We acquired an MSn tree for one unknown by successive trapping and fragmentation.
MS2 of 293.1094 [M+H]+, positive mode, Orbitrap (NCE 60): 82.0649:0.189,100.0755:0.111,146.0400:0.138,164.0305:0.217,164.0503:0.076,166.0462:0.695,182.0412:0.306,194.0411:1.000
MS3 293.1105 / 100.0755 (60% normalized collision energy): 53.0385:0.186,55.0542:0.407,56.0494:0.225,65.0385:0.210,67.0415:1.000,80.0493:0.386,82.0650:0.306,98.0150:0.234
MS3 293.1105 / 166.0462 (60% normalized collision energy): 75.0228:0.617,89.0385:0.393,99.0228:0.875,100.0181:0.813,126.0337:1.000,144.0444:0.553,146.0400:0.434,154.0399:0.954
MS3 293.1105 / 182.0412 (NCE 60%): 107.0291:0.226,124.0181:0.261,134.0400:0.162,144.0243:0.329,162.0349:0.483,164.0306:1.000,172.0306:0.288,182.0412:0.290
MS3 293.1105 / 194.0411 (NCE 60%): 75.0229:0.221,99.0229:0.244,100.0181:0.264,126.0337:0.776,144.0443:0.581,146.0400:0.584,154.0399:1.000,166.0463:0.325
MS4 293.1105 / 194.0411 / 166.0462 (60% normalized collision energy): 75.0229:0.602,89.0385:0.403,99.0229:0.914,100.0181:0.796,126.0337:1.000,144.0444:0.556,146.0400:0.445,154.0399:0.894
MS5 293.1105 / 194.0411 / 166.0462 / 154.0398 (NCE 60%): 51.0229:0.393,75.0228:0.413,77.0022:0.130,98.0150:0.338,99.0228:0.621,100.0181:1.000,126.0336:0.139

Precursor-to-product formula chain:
C15H15F2N2O2+, minus C10H5F2NO gives C5H10NO+
C15H15F2N2O2+, minus C6H9NO2 gives C9H6F2N+
C15H15F2N2O2+, minus C5H9NO gives C10H6F2NO+, minus CO gives C9H6F2N+
formula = C15H14F2N2O2
smiles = O=C(c1cnc2c(F)ccc(F)c2c1)N1CCCC(O)C1
